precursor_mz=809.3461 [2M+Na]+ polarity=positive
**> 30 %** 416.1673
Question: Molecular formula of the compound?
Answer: C19H22F3N5O
Question: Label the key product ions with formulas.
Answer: 416.1673 C19H22F3N5NaO+
Question: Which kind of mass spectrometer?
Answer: Bruker timsTOF Pro 2
Question: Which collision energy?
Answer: 40 eV
Question: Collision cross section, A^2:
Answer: 275.2
